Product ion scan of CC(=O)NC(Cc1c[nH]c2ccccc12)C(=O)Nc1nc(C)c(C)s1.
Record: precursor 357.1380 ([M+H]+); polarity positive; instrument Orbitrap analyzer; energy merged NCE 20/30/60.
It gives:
strong (>30%): 129.0477
medium (5-30%): 87.0260 132.0806 159.0915 201.1020 210.0695
weak (<5%): 130.0649 142.0652 169.0763 170.0600 187.0865 229.0971 357.1371
